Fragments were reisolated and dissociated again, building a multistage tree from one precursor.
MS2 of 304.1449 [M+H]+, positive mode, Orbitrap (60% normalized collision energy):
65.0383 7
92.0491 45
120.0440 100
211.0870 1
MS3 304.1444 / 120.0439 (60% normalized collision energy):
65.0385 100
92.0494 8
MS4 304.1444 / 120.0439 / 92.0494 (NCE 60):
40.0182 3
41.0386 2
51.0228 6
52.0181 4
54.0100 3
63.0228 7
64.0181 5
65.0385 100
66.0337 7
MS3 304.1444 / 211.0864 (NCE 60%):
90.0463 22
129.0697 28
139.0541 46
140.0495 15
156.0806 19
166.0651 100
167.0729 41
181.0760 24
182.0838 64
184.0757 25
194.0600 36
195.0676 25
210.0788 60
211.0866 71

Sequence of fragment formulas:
C19H18N3O+, minus C12H12N2 gives C7H6NO+, minus CO gives C6H6N+
C19H18N3O+, minus C6H7N gives C13H11N2O+
formula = C19H17N3O
name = 2-amino-N-(4-anilinophenyl)benzamide
smiles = Nc1ccccc1C(=O)Nc1ccc(Nc2ccccc2)cc1
